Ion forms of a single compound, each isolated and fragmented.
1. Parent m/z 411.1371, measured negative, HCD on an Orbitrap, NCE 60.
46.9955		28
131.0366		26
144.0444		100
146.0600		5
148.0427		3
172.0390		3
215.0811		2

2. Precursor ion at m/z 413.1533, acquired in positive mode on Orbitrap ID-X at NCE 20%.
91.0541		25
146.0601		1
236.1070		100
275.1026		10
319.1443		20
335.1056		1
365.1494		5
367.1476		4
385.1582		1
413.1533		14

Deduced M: 412.1444 from 411.1371 as [M-H]-; 412.1460 from 413.1533 as [M+H]+.
{"formula": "C22H24N2O4S", "fragments": "from the [M+H]+ precursor, 365.1494 C21H21N2O4+; 319.1443 C20H19N2O2+; 275.1026 C14H15N2O4+; 236.1070 C16H14NO+; 91.0541 C7H7+", "smiles": "c1ccccc1COc1ccc2c(ccn2CC(=O)NC(CCSC)C(=O)O)c1"}
